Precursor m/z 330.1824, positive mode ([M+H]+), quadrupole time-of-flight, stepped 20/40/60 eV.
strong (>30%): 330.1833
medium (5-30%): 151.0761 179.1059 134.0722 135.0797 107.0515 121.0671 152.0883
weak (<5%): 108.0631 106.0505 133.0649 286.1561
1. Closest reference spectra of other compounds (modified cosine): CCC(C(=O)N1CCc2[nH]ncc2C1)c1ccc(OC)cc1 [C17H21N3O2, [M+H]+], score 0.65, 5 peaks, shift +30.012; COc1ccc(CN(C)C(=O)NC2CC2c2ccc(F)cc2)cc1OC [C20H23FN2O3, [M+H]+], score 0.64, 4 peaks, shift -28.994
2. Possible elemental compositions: C16H28NO4P (-1.4 ppm), C18H23N3O3 (+3.6 ppm), C15H25ClFN5 (-9.5 ppm); 34 CHNOPSFCl formulas within 10 ppm
3. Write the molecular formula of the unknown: C18H23N3O3
4. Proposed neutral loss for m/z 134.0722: C11H16O3
5. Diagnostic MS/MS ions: 121.0671 = methoxybenzyl, 107.0515 = hydroxybenzyl
6. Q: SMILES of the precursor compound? COc1ccc(CNc2ccc(N3CCOCC3)nc2)cc1OC
